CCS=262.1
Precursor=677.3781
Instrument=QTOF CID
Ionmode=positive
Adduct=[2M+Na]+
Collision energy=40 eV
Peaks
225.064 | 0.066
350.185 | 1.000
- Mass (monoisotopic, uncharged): 327.1947
- From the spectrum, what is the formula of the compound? C19H25N3O2
- Annotate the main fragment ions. 350.185 C19H25N3NaO2+, 225.064 C11H10N2NaO2+
- How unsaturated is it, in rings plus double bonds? 9
- Structure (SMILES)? O=C1CC(CNC(=O)N(C2CCCC2)C2CC2)c2ccccc2N1
